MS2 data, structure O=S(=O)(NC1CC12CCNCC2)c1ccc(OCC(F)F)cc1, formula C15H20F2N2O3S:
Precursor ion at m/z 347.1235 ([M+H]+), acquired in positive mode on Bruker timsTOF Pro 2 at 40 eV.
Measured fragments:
'81.0702': 28 / '105.0702': 31 / '108.0814': 32 / '109.0887': 61 / '110.0965': 100 /
'157.0470': 45 / '173.0422': 30 / '221.0083': 79
Ion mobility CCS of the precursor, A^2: 183.3
